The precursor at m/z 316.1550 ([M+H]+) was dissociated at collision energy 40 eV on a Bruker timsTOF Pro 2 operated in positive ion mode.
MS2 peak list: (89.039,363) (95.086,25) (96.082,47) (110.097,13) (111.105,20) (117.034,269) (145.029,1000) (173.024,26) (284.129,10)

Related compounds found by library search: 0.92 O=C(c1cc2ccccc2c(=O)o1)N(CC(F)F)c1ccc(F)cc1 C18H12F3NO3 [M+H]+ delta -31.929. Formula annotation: C18H21NO4. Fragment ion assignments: 145.029 C9H5O2+; 117.034 C8H5O+; 96.082 C6H10N+. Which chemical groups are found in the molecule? amide, methoxy, benzene ring, piperidine. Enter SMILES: COC1CCN(C(=O)c2cc3ccccc3c(=O)o2)CC1(C)C.
